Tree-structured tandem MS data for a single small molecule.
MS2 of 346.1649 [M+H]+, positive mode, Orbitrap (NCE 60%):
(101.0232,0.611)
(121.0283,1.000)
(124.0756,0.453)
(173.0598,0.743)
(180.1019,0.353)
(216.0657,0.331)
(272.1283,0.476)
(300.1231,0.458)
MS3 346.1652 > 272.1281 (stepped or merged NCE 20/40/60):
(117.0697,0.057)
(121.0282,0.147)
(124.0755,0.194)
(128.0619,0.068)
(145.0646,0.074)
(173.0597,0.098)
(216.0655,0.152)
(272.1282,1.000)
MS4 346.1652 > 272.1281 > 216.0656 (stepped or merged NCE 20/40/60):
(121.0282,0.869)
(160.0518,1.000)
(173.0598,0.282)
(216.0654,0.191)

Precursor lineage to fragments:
C19H24NO5+ -(C3H6O2)-> C16H18NO3+ -(C4H8)-> C12H10NO3+
formula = C19H23NO5
smiles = CCOC(=O)CCC(=O)N1CCC2(CC1)CC(=O)c1ccccc1O2
